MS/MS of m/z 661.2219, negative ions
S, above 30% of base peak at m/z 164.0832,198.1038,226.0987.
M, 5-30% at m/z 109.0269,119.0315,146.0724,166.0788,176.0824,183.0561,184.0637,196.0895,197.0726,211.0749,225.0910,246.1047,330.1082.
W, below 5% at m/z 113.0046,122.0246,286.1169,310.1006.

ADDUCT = [2M-H]-
NEUTRAL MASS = 331.1144
FORMULA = C14H16F3N3O3
FRAGMENTS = 246.1047 C13H13FN3O-, 226.0987 C13H12N3O-, 198.1038 C12H12N3-, 164.0832 C8H10N3O-, 119.0315 C5H5F2O-
SMILES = CN(C)c1ccc(C(=O)N2CC(C(=O)O)C(C(F)(F)F)C2)cn1
NAME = (3S,4S)-1-[6-(dimethylamino)pyridine-3-carbonyl]-4-(trifluoromethyl)pyrrolidine-3-carboxylic acid
INSTRUMENT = Bruker timsTOF Pro 2
COLLISION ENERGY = 60 eV
CCS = 234.8
